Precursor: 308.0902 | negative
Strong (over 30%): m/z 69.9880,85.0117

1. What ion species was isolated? [M-H]-
2. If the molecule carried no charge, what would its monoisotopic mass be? 309.0970
3. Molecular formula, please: C14H19N3OS2
4. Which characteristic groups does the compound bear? amide, thiophene
5. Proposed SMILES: N(C(=O)c1snnc1CC)C(c1cccs1)C(C)(C)C
6. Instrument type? Bruker timsTOF Pro 2
7. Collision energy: 60 eV
8. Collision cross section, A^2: 170.5
